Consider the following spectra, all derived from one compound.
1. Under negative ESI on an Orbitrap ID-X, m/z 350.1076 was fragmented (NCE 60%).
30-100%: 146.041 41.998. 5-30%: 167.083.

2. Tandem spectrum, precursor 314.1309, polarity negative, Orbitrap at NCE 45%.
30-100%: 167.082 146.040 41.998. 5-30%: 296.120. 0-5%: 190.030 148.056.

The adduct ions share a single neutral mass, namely 315.1382 from 350.1076 as [M+Cl]-, 315.1382 from 314.1309 as [M-H]-.
{"formula": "C17H18FN3O2", "fragments": "from the [M+Cl]- precursor, 167.083 C8H11N2O2-, 146.041 C9H5FN-, 41.998 CNO-", "smiles": "NC(=O)C1(NC(=O)c2cnc3ccc(F)cc3c2)CCCCC1"}
